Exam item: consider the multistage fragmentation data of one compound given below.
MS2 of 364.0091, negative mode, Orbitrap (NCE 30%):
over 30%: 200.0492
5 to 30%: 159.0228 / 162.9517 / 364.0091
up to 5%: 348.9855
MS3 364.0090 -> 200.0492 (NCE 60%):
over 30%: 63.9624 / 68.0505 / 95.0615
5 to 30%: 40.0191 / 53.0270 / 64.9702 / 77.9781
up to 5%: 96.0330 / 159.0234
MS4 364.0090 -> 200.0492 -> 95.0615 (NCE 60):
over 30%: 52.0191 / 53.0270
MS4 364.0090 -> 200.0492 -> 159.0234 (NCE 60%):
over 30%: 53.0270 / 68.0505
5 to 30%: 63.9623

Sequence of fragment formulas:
C13H13Cl2FN3O2S- -(C6H3Cl2F)-> C7H10N3O2S- -(C2H3NO2S)-> C5H7N2-
C13H13Cl2FN3O2S- -(C6H3Cl2F)-> C7H10N3O2S- -(C2H3N)-> C5H7N2O2S-
Which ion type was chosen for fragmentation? [M-H]-. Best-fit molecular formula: C13H14Cl2FN3O2S. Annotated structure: Cc1cnn(C)c1S(=O)(=O)NC(C)c1cc(F)c(Cl)cc1Cl.
